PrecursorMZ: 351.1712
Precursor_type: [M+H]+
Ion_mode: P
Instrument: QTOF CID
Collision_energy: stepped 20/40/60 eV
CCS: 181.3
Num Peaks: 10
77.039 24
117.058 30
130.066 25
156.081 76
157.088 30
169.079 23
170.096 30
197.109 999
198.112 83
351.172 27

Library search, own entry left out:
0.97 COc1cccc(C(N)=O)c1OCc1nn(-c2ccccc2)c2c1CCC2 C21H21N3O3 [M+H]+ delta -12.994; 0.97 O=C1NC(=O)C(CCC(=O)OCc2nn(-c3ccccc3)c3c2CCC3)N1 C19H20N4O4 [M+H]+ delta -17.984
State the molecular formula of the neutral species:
C21H22N2O3
Assign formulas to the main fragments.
197.109 C13H13N2+
Structure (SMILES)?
OCCOc1ccccc1OCc1nn(-c2ccccc2)c2c1CCC2
